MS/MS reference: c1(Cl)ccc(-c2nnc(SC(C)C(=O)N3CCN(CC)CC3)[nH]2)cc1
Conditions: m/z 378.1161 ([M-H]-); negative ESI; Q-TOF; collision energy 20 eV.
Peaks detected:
180.9760 2%
208.9822 22%
209.9890 13%
236.0049 3%
264.0007 82%
378.1161 100%
Collision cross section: 193.1
